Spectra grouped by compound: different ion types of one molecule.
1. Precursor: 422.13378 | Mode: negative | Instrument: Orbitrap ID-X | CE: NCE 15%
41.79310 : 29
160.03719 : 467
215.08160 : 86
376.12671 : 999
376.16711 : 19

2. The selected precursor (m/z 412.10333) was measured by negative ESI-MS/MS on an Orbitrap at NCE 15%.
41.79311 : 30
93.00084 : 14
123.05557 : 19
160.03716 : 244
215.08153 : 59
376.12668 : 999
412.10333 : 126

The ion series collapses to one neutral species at 377.1356 from 422.13378 as [M+HCOO]-, 377.1339 from 412.10333 as [M+Cl]-.
Neutral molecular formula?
C19H18F3N3O2
Assigned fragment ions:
from the [M+Cl]- precursor, 376.12668 C19H17F3N3O2-; 160.03716 C7H5F3N-
Structure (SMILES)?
O=C1CC(CNC(=O)Nc2ccccc2C(F)(F)F)CN1c1ccccc1
